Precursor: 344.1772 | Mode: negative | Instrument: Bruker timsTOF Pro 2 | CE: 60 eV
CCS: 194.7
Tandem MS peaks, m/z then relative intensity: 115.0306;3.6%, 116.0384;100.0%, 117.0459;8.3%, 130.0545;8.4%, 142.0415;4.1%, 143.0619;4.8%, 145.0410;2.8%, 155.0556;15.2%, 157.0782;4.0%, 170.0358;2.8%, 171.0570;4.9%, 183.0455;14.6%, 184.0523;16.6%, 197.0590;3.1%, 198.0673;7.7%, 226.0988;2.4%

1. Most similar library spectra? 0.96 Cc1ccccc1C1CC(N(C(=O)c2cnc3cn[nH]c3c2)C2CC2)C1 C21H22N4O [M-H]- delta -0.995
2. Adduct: [M-H]-
3. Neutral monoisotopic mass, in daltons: 345.1841
4. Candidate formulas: C22H23N3O (+1.1 ppm), C13H30Cl2FN5 (-5.1 ppm), C13H26F3N3O4 (-8.9 ppm); 37 CHNOPSFCl formulas within 10 ppm
5. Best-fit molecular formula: C22H23N3O
6. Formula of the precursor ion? C22H22N3O-
7. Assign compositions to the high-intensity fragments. 198.0673 C11H8N3O-; 184.0523 C10H6N3O-; 183.0455 C10H5N3O-; 171.0570 C10H7N2O-; 142.0415 C8H4N3-; 117.0459 C7H5N2-; 116.0384 C7H4N2-; 115.0306 C7H3N2-
8. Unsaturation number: 13
9. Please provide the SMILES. Cc1ccccc1C1CC(N(C(=O)c2cnc3cc[nH]c3c2)C2CC2)C1
